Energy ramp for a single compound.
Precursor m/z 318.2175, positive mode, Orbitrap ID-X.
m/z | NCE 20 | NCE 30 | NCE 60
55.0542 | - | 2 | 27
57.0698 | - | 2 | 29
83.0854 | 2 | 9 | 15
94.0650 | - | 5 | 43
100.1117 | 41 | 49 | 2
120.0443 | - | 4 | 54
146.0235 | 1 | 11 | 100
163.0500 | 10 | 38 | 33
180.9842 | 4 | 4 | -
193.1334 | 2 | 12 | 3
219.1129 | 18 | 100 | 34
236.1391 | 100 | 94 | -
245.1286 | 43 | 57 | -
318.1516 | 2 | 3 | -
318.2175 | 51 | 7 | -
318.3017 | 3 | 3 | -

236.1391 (C12H18N3O2+) rules the low-energy spectrum, and 146.0235 (C8H4NO2+) rules the high-energy one.
{"adduct": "[M+H]+", "fragments": "245.1286 C14H17N2O2+, 236.1391 C12H18N3O2+, 219.1129 C12H15N2O2+, 193.1334 C11H17N2O+, 163.0500 C8H7N2O2+, 146.0235 C8H4NO2+, 120.0443 C7H6NO+, 100.1117 C6H14N+", "formula": "C18H27N3O2", "smiles": "C1CCCCC1NC(=O)Nc1cccc(C(=O)NCCCC)c1", "name": "N-butyl-3-{[(cyclohexylamino)carbonyl]amino}benzamide"}
